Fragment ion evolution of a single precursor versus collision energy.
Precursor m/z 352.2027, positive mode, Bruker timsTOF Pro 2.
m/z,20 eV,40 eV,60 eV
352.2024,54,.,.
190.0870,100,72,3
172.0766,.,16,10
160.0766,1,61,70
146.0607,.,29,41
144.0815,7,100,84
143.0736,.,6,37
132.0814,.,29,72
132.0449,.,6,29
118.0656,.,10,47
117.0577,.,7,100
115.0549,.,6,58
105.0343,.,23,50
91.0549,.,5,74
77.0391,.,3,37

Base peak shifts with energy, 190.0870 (C11H12NO2+) first, then 117.0577 (C8H7N+) at the top of the ramp.
{"adduct": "[M+H]+", "formula": "C21H25N3O2", "name": "4-[2-(4-phenylpiperazine-1-carbonyl)phenyl]morpholine", "smiles": "O=C(c1ccccc1N1CCOCC1)N1CCN(c2ccccc2)CC1"}
